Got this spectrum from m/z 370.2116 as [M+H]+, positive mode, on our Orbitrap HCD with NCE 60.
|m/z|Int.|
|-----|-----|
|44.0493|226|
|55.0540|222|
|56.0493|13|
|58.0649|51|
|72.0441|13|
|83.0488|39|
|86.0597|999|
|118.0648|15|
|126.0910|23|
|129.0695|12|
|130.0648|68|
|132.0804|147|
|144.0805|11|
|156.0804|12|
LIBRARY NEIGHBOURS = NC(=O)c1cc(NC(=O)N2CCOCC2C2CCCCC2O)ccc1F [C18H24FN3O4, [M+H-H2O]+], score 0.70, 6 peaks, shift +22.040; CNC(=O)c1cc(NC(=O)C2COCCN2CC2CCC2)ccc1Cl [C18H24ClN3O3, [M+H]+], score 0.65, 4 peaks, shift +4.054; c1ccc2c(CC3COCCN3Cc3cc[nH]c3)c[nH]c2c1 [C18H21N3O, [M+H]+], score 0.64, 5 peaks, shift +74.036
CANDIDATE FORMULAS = C17H31F3NO2P (-0.3 ppm), C11H25F2N9O3 (-1.4 ppm), C21H27N3O3 (-2.5 ppm), C17H23N9O (+4.8 ppm); 22 CHNOPSFCl formulas within 5 ppm
FORMULA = C21H27N3O3
FRAGMENTS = 132.0804 C9H10N+; 130.0648 C9H8N+; 86.0597 C4H8NO+; 55.0540 C4H7+; 44.0493 C2H6N+
SMILES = CC(NC(=O)C1CCC1)C(=O)N1CCOCC1Cc1c[nH]c2ccccc12
